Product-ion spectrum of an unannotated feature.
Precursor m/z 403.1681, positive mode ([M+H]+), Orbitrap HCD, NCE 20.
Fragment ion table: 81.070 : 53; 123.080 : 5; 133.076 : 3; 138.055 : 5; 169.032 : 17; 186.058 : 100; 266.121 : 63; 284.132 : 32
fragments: 284.132 C14H22NO3S+, 266.121 C14H20NO2S+, 186.058 C8H12NO2S+, 169.032 C8H9O2S+, 81.070 C6H9+
formula: C21H26N2O4S
smiles: Cc1ccc(C)c(S(=O)(=O)NC2CCCC(OC(=O)Nc3ccccc3)C2)c1
